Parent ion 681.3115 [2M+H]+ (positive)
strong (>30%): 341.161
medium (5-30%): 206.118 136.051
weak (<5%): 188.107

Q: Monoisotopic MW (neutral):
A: 340.1535
Q: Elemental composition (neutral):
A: C18H20N4O3
Q: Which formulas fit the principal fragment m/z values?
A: 341.161 C18H21N4O3+, 206.118 C12H16NO2+, 188.107 C12H14NO+, 136.051 C6H6N3O+
Q: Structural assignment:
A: Cc1nnccc1NC(=O)N1CCC(c2ccccc2C(=O)O)CC1
Q: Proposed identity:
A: 2-{1-[(3-methylpyridazin-4-yl)carbamoyl]piperidin-4-yl}benzoic acid
Q: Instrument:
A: Bruker timsTOF Pro 2
Q: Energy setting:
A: 20/40/60 eV combined
Q: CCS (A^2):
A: 289.5
